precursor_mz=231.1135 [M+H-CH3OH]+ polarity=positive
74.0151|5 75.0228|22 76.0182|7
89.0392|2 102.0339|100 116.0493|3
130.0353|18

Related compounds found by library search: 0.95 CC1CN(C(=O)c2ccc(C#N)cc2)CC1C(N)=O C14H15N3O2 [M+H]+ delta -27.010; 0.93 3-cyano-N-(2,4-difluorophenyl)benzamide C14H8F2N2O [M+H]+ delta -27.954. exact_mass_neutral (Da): 262.1317. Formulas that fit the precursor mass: C7H18N8OS (0.0 ppm), C14H18N2O3 (+2.7 ppm), C12H20F2N2S (+3.5 ppm), C14H21ClF2 (+9.4 ppm); 13 CHNOPSFCl formulas within 10 ppm. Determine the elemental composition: C14H18N2O3. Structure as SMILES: COCCN(CCOC)C(=O)c1cccc(C#N)c1. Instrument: Bruker timsTOF Pro 2. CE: 60 eV. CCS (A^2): 152.0.
